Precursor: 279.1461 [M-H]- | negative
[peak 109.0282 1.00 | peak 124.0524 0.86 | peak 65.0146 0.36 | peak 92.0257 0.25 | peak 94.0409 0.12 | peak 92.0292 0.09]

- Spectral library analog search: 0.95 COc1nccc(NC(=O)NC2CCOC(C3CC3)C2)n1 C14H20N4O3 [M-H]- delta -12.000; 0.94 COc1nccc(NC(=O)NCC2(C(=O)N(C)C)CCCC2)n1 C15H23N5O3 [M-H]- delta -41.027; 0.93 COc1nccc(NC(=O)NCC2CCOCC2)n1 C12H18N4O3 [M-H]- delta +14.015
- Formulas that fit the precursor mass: C13H20N4O3 (-0.6 ppm), C10H21FN4O4 (-4.7 ppm), C9H16N10O (+9.0 ppm); 13 CHNOPSFCl formulas within 10 ppm
- Best-fit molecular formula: C13H20N4O3
- Can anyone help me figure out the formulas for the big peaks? 124.0524 C5H6N3O-, 109.0282 C6H5O2-, 94.0409 C4H4N3-, 92.0257 C4H2N3-, 65.0146 C3HN2-
- Which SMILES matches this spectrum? COc1nccc(NC(=O)NC2CCOC(C)(C)C2)n1
- Substance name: 1-(2,2-dimethyloxan-4-yl)-3-(2-methoxypyrimidin-4-yl)urea
- Which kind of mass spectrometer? Bruker timsTOF Pro 2
- Which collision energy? 60 eV
- Collision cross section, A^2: 172.1
